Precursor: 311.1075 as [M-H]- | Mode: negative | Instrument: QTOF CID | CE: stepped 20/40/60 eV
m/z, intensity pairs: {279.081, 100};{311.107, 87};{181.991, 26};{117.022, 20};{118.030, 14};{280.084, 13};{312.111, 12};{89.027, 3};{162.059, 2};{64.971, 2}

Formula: C14H20N2O4S
Smiles: COC(=O)Nc1ccc(S(=O)(=O)N2CCC(C)CC2)cc1
